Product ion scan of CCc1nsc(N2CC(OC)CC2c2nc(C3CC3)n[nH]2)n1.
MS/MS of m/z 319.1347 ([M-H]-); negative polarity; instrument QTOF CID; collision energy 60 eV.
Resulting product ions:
[91.0301,19] "C5H3N2-", [118.0406,41] "C6H4N3-"
[131.0489,10], [134.0717,100] "C7H8N3-"
[146.0720,56] "C8H8N3-", [148.0883,29] "C8H10N3-"
[158.0725,36] "C9H8N3-", [200.0938,13]
Collision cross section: 181.8
